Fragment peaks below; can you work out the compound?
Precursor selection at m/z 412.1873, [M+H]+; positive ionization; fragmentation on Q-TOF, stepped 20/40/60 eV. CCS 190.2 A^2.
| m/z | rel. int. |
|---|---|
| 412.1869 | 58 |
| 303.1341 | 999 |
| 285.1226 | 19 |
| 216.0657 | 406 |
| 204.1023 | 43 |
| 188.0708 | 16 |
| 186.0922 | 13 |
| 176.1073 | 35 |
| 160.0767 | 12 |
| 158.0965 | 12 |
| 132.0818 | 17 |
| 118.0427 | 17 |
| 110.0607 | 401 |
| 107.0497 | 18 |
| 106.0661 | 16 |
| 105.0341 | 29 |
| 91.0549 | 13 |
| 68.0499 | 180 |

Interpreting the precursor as [M+H]+ gives M = 412.1873 - 1.0073, i.e. 411.1800 Da.
At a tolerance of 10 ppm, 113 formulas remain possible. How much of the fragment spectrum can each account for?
C15H25N9O3S -0.2 ppm, 100%
C22H25N3O5 +1.5 ppm, 100%
C20H27F2N3O2S +2.0 ppm, 100%
C20H30NO6P -2.6 ppm, 100%
C20H30FN3OS2 -3.4 ppm, 100%
Peak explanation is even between C22H25N3O5 and C15H25N9O3S. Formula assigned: C22H25N3O5 (+1.5 ppm, RDBE 12).
Observed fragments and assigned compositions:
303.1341 C16H19N2O4+, loss of C6H7NO
216.0657 C12H10NO3+, loss of C10H16N2O2
204.1023 C12H14NO2+, loss of C10H12N2O3
110.0607 C6H8NO+, loss of C16H18N2O4
68.0499 C4H6N+, loss of C18H20N2O5
Pieces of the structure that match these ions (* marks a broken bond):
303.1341 *OC1CCN(C(=O)c2ccc(CN3C(=O)CCC3=O)cc2)C1
216.0657 *C(=O)c1ccc(CN2C(=O)CCC2=O)cc1
110.0607 *Cc1c(C)noc1C
68.0499 *C1CCN(*)C1
Result: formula C22H25N3O5, SMILES C(c1ccc(C(=O)N2CCC(OCc3c(C)noc3C)C2)cc1)N1C(=O)CCC1=O
